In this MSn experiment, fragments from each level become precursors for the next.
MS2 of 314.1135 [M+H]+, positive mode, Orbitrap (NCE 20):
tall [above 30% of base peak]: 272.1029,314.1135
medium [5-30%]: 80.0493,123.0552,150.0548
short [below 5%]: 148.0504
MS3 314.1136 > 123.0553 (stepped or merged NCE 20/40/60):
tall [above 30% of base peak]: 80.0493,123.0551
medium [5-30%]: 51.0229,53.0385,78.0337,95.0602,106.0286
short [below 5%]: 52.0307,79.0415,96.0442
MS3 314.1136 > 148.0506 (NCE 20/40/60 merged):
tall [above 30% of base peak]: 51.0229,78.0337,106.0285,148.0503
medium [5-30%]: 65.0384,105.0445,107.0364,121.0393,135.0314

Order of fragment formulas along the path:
C16H16N3O4+ -(C10H9NO3)-> C6H7N2O+
C16H16N3O4+ -(C9H10O3)-> C7H6N3O+
- So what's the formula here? C16H15N3O4
- Resolved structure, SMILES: COc1cc(C=NNC(=O)c2ccncc2)ccc1OC(C)=O
